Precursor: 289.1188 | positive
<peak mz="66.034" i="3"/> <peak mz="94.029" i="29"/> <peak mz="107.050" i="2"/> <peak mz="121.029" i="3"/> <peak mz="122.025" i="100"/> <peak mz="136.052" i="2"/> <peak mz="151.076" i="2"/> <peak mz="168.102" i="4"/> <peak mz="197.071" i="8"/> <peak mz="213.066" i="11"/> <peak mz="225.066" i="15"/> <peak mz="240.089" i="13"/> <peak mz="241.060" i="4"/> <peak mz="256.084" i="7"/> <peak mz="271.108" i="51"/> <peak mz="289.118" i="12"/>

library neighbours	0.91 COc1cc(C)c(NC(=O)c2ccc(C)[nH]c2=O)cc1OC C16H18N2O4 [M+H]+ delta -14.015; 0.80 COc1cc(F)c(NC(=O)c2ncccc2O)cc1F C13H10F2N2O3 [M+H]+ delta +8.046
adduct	[M+H]+
formula	C15H16N2O4
fragments	271.108 C15H15N2O3+, 256.084 C14H12N2O3+, 240.089 C14H12N2O2+, 225.066 C13H9N2O2+, 213.066 C12H9N2O2+, 197.071 C12H9N2O+, 122.025 C6H4NO2+, 94.029 C5H4NO+
smiles	COc1cc(C)c(NC(=O)c2cccnc2O)cc1OC
name	N-(4,5-dimethoxy-2-methylphenyl)-2-hydroxypyridine-3-carboxamide
instrument	Bruker timsTOF Pro 2
collision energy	stepped 20/40/60 eV
ccs	167.7
